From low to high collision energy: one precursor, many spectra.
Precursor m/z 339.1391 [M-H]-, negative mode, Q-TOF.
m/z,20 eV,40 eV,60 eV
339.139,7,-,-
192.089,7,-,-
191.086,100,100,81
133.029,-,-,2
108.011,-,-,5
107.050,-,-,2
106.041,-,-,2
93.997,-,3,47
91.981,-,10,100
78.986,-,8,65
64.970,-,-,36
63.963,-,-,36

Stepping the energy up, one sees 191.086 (C7H15N2O2S-) lose its lead to 91.981 (CH2NO2S-).
What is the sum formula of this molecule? C16H24N2O4S
Proposed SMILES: COc1ccccc1CC(=O)N1CCCCC1CNS(C)(=O)=O
